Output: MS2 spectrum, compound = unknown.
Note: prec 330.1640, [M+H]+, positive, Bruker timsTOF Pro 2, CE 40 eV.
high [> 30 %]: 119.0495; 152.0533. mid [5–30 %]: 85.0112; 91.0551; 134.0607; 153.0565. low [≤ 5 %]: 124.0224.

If [M+H]+ is correct, the neutral compound is 330.1640 - 1.0073 = 329.1567 Da.
Elemental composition C18H23N3OS (+1.6 ppm, RDBE 9), picked from 39 formulas within 10 ppm.
Assigned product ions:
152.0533 C8H10NS+, loss of C10H14N2O
134.0607 C8H8NO+, loss of C10H16N2S
124.0224 C6H6NS+, loss of C12H18N2O
119.0495 C8H7O+, loss of C10H17N3S
91.0551 C7H7+, loss of C11H17N3OS; benzyl/tropylium
Identified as N-[1-(2-cyclopropyl-1,3-thiazol-4-yl)ethyl]-3-[(dimethylamino)methyl]benzamide (C18H23N3OS); SMILES: CC(NC(=O)c1cccc(CN(C)C)c1)c1csc(C2CC2)n1
